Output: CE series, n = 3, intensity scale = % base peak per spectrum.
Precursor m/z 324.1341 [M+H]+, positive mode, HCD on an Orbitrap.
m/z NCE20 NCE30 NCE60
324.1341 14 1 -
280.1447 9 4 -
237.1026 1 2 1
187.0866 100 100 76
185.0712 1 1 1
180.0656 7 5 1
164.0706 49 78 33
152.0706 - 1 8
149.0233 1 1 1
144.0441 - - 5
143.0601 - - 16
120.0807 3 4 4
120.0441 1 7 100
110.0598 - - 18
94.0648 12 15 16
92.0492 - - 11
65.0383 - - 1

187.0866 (C11H11N2O+) rules the low-energy spectrum, and 120.0441 (C7H6NO+) rules the high-energy one.
formula	C18H17N3O3
name	2-(2-methyl-4-oxo-3(4H)-quinazolinyl)ethyl 6-methylnicotinate
smiles	Cc1ccc(C(=O)OCCn2c(C)nc3ccccc3c2=O)cn1
